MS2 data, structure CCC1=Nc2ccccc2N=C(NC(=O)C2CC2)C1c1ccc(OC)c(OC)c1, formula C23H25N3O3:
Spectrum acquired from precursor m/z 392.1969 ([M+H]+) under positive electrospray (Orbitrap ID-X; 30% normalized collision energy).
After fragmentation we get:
S over 30%: [69.0334, 147.0918, 324.1713, 245.0956]
M 5 to 30%: [392.1977, 307.1448, 374.1869]
W up to 5%: [294.1246]
